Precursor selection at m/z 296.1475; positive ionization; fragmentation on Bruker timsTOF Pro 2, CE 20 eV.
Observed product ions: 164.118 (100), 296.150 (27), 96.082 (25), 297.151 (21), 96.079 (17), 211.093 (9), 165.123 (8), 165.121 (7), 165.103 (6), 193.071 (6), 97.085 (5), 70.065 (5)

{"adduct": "[M+Na]+", "neutral_mass": "273.1590", "precursor_ion": "C14H19N5NaO+", "fragments": "164.118 C9H14N3+; 96.079 C4H11NNa+; 70.065 C4H8N+", "diagnostic_ions": "70.065 = pyrrolinium (proline/pyrrolidine immonium)", "formula": "C14H19N5O", "rdbe": "8", "groups": "tertiary amine; pyrrolidine; pyrazole", "smiles": "c1ccn(CC2CCCN2Cc2noc(C3CC3)n2)n1"}
